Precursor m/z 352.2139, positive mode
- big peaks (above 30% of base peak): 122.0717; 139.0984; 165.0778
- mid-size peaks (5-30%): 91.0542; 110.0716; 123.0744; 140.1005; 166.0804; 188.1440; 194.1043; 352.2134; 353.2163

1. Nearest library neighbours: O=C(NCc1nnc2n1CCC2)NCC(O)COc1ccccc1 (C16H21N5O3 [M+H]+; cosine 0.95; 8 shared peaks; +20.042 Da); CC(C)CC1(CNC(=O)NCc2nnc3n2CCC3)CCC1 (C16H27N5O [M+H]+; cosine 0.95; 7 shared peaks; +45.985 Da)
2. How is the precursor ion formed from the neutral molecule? [M+H]+
3. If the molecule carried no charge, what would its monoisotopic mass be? 351.2059
4. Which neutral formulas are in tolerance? C17H26FN5O2 (-1.2 ppm), C20H25N5O (+2.0 ppm), C15H31FN3O3P (-5.9 ppm), C13H30N5O4P (+8.8 ppm); 23 CHNOPSFCl formulas within 10 ppm
5. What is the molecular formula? C20H25N5O
6. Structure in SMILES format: O=C(NCc1nnc2n1CCC2)N1CC2CCCCC21c1ccccc1
7. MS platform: Bruker timsTOF Pro 2
8. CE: stepped 20/40/60 eV
9. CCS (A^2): 183.4
